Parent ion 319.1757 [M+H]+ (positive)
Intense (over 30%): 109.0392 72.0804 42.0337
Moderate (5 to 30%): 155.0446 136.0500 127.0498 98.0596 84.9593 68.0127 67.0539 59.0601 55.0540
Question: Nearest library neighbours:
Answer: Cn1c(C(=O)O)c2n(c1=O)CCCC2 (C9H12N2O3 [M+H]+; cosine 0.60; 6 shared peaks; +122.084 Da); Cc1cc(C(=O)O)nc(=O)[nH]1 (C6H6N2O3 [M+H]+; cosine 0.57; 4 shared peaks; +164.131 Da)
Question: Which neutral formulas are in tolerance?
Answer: C13H26ClF3N2O (-0.5 ppm), C16H22N4O3 (-2.4 ppm), C9H22N10OS (-4.6 ppm); 13 CHNOPSFCl formulas within 5 ppm
Question: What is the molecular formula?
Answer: C16H22N4O3
Question: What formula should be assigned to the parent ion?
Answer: C16H23N4O3+
Question: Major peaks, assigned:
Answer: 109.0392 C5H5N2O+; 72.0804 C4H10N+; 68.0127 C3H2NO+; 67.0539 C5H7+; 42.0337 C2H4N+
Question: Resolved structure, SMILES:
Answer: COc1cc(C(=O)N2CCCC(C(=O)N3CCCC3)C2)ncn1
Question: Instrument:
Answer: Orbitrap ID-X
Question: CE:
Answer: NCE 60%
